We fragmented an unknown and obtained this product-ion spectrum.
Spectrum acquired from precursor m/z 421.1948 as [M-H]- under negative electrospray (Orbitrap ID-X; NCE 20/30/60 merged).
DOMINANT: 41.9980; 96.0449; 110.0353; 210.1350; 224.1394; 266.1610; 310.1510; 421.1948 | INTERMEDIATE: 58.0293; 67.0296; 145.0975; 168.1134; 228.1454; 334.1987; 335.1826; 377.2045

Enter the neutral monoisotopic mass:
422.2026
Elemental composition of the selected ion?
C17H25N8O5-
MS2 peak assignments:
266.1610 C12H20N5O2-, 224.1394 C11H18N3O2-, 110.0353 C4H4N3O-, 96.0449 C5H6NO-, 41.9980 CNO-
The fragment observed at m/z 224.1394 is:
C11H18N3O2-
What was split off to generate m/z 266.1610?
C5H5N3O3
Signature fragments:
41.9980 = cyanate
Determine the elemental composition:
C17H26N8O5
What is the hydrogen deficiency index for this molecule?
9
What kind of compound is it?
Organic acids and derivatives / Carboxylic acids and derivatives
Classify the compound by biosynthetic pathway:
Carbohydrates / Nucleosides
Substructures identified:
carboxylic acid; amide; primary amine; aniline nitrogen; guanidine; pyrimidine
Inferred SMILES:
CN(CCC(N)CC(=O)NC1C=CC(n2ccc(N)nc2=O)OC1C(=O)O)C(=N)N
What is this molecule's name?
Blasticidin S
Organism(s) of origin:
Streptomyces griseochromogenes, Streptomyces morookaense, Streptomyces lividans and others
